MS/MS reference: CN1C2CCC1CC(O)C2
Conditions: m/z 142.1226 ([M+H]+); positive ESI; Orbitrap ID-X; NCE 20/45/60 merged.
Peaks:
+++ (30-100%): 96.080 [C6H10N+] 142.122 [C8H16NO+]. ++ (5-30%): 67.054 [C5H7+] 93.069 [C7H9+] 124.112 [C8H14N+]. + (0-5%): 42.034 [C2H4N+] 44.049 [C2H6N+] 68.049 [C4H6N+] 70.065 [C4H8N+] 81.057 [C5H7N+] 82.065 [C5H8N+] 83.073 [C5H9N+] 91.054 [C7H7+] 94.065 [C6H8N+] 95.049 [C6H7O+] 98.096 [C6H12N+].
